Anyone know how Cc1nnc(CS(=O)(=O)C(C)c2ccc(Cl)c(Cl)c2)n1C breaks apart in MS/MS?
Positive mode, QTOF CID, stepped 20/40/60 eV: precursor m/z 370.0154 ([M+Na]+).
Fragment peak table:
| No. | Ion m/z | RelativeIntensity | ion |
| :-: | :-: | :-: | :-: |
| 1 | 101.0387 | 18 | C8H5+ |
| 2 | 102.0503 | 4 |  |
| 3 | 120.0799 | 3 |  |
| 4 | 133.0625 | 35 |  |
| 5 | 134.0689 | 100 | C5H9N3Na+ |
| 6 | 137.0171 | 9 |  |
| 7 | 172.9909 | 3 |  |
| 8 | 172.9961 | 3 |  |
| 9 | 174.9858 | 7 |  |
| 10 | 306.0368 | 3 |  |
| 11 | 370.0201 | 15 | C13H15Cl2N3NaO2S+ |
